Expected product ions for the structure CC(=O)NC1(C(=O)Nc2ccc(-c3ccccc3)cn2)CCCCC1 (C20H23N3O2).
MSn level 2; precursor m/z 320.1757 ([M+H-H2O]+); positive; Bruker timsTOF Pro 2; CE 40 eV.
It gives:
	m/z 122.0971 (I 5) [C8H12N+]
	m/z 154.0652 (I 100) [C11H8N+]
	m/z 195.0913 (I 46) [C13H11N2+]
	m/z 196.0999 (I 7) [C13H12N2+]
	m/z 197.0704 (I 14) [C12H9N2O+]
	m/z 197.0967 (I 8)
CCS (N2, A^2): 182.1
